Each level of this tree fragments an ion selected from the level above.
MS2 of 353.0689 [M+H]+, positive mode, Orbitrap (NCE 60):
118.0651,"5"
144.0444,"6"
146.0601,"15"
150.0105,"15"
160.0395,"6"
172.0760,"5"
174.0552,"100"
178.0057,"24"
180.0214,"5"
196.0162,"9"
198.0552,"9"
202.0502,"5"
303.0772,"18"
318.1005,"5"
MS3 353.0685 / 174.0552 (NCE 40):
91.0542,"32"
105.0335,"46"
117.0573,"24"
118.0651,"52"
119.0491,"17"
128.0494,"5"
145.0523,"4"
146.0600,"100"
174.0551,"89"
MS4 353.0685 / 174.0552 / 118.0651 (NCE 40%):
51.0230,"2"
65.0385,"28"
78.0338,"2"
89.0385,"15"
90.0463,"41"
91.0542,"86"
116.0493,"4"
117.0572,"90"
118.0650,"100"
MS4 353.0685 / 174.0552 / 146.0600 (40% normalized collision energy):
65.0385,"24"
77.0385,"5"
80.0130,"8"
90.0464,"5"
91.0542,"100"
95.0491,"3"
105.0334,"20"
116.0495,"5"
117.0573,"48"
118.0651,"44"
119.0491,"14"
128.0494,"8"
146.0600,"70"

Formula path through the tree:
C19H14ClN2O3+, minus C9H6ClNO gives C10H8NO2+, minus C2O2 gives C8H8N+
C19H14ClN2O3+, minus C9H6ClNO gives C10H8NO2+, minus CO gives C9H8NO+
1. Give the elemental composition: C19H13ClN2O3
2. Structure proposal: Cn1c2c(c3cc(O)ccc31)C(=O)C(Nc1ccc(Cl)cc1)=CC2=O
3. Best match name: Antifungal agent 1
